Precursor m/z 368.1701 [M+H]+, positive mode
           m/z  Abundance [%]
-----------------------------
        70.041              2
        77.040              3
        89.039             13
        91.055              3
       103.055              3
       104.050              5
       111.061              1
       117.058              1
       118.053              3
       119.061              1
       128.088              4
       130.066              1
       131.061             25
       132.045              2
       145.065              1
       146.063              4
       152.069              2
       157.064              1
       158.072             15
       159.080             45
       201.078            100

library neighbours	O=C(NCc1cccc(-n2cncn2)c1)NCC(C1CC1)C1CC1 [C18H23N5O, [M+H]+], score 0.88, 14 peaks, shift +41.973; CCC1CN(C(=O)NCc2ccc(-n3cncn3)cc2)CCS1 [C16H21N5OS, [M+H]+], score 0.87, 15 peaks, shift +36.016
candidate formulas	C17H20F3N5O (+2.3 ppm), C11H25N7O5S (-2.6 ppm), C19H26FNO3S (+2.9 ppm), C14H27ClFN5OS (+5.3 ppm), C13H26ClF4N3O2 (-5.8 ppm); 57 CHNOPSFCl formulas within 10 ppm
formula	C17H20F3N5O
smiles	FC(F)(F)C1CCN(C(=O)NCc2cccc(-n3cncn3)c2)C1(C)C
instrument	Bruker timsTOF Pro 2
collision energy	60 eV
ccs	188.6
